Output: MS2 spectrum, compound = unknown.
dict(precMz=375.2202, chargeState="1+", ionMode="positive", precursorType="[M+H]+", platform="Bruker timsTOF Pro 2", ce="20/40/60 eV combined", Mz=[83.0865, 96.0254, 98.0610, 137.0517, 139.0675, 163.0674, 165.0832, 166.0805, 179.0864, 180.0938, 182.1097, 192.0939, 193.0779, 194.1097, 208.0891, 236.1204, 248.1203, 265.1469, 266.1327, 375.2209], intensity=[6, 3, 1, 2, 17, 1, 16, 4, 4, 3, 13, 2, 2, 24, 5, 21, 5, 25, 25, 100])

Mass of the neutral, [M+H]+ basis: 375.2202 - 1.0073 = 374.2129 Da
52 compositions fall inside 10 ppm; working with C20H27FN4O2 (+3.0 ppm; RDBE 9).
Working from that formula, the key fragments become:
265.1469 C13H18FN4O+, loss of C7H10O
236.1204 C12H15FN3O+, loss of C8H13NO
194.1097 C10H13FN3+, loss of C10H15NO2
165.0832 C9H10FN2+, loss of C11H18N2O2
139.0675 C7H8FN2+, loss of C13H20N2O2
Give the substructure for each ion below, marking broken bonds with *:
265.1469 *N1CC(C(=O)N2CCN(c3ccc(F)cn3)CC2)C1
165.0832 *CCN(CC*)c1ccc(F)cn1
Correct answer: O=C(C1CN(C(=O)C2CCCCC2)C1)N1CCN(c2ccc(F)cn2)CC1 with formula C20H27FN4O2
Remember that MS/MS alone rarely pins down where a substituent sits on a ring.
